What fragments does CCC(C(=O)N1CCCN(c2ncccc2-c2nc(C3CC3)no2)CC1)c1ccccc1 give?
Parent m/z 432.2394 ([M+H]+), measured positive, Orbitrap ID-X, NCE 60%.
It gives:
58.0648 6 C3H8N+
91.0538 100 C7H7+
119.0851 18 C9H11+
133.0392 2
147.0549 16
161.0706 21
165.0656 6
175.0863 3
179.0813 4
229.1084 6 C12H13N4O+
